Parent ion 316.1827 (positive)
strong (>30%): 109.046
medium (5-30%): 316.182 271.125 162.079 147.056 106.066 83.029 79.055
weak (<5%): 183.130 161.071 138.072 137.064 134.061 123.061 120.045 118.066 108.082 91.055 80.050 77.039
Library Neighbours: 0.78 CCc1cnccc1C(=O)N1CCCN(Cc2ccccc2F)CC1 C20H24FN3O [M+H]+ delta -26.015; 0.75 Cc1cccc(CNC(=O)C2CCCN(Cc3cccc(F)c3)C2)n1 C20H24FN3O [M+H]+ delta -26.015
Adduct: [M+H]+
Neutral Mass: 315.1747
Formula: C18H22FN3O
Diagnostic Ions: 109.046 = fluorobenzyl; 77.039 = phenyl
Smiles: CN(C)Cc1ccc(CNC(=O)c2[nH]ccc2C2CC2)cc1F
Instrument: Bruker timsTOF Pro 2
Collision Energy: 20/40/60 eV combined
Ccs: 185.4
